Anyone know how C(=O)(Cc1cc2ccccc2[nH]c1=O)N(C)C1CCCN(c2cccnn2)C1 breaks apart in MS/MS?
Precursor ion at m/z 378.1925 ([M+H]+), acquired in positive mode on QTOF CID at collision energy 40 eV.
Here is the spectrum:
strong (>30%): 158.060 [C10H8NO+] 162.103 [C9H12N3+] 193.145 [C10H17N4+]
medium (5-30%): 108.056 [C5H6N3+] 134.072 [C7H8N3+] 186.055 [C11H8NO2+]
weak (<5%): 130.065 [C9H8N+] 164.119 [C9H14N3+]
CCS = 185.4
